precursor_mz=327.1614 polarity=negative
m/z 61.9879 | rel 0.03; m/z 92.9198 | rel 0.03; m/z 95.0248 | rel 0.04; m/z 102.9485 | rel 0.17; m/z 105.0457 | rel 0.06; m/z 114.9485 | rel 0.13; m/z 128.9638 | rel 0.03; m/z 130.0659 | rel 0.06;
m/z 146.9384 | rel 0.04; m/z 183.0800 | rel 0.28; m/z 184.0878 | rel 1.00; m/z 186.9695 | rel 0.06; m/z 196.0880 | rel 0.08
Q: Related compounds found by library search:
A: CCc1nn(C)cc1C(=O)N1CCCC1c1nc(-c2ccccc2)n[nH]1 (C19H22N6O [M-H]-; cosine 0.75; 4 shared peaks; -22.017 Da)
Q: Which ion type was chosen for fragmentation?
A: [M-H]-
Q: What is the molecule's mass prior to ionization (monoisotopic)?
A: 328.1688
Q: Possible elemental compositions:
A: C21H20N4 (-0.4 ppm), C15H27F3O2S (+0.9 ppm), C11H26FN4O4P (+3.4 ppm), C11H29N4O3PS (-3.4 ppm), C10H22F2N6O4 (+4.9 ppm); 22 CHNOPSFCl formulas within 5 ppm
Q: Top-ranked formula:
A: C21H20N4
Q: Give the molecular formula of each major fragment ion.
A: 196.0880 C12H10N3-; 184.0878 C11H10N3-; 183.0800 C11H9N3-; 130.0659 C9H8N-; 105.0457 C6H5N2-
Q: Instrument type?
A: Orbitrap ID-X
Q: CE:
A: 45% (normalized)
